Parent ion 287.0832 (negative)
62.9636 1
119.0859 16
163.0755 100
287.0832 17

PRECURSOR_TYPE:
[M-H]-
MolecularFormula:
C16H17O3P
Major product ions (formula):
119.0859 C9H11-
Functional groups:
benzene ring
SMILES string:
Cc1cc(C)c(C(=O)P(=O)(O)c2ccccc2)c(C)c1
MS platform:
Orbitrap ID-X
Energy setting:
NCE 30%
